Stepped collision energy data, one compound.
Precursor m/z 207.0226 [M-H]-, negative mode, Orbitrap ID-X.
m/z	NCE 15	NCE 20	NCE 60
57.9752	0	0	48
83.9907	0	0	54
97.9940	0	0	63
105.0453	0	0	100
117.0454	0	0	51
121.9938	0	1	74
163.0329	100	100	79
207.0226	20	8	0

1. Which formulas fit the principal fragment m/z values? 163.0329 C8H7N2S-, 121.9938 C5H2N2S-
2. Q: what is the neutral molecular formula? C9H8N2O2S
3. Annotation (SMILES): c1(C(=O)O)c(C2CC2)nc2sccn12
